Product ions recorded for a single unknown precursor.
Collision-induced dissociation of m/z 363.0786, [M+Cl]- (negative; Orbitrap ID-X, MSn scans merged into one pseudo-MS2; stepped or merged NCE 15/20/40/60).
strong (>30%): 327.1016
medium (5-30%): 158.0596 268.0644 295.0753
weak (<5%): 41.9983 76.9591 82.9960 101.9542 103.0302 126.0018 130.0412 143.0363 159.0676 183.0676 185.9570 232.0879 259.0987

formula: C17H17ClN4O
smiles: CC(CNc1ncnc2cnccc12)(OC)c1cccc(Cl)c1
